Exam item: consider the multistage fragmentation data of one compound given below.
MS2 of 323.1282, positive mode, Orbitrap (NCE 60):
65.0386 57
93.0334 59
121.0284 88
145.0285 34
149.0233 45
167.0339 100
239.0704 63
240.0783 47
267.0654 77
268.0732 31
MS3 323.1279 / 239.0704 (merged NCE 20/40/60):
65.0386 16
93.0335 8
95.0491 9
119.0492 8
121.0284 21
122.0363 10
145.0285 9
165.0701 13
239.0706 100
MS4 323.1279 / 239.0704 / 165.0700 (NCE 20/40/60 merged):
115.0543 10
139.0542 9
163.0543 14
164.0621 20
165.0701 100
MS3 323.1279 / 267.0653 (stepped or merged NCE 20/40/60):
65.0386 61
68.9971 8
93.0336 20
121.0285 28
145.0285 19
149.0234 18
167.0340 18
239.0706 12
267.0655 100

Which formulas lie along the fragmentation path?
C20H19O4+, minus C5H8O gives C15H11O3+, minus C2H2O3 gives C13H9+
C20H19O4+, minus C4H8 gives C16H11O4+
{"adduct": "[M+H]+", "formula": "C20H18O4", "class": "Flavones", "name": "Licoflavone A", "smiles": "CC(C)=CCc1cc2c(=O)cc(-c3ccc(O)cc3)oc2cc1O", "main_family": "Fabaceae"}
